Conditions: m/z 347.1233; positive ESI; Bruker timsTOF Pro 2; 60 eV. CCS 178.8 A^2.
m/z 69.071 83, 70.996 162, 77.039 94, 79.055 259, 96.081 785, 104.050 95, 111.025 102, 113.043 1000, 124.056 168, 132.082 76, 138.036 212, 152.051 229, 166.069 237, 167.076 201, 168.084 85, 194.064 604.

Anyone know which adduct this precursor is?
[M+H]+
Give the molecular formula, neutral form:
C18H19FN2O2S
Proposed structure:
Cc1nc(C2CCCC2)sc1C(=O)N1CCOc2ccc(F)cc21
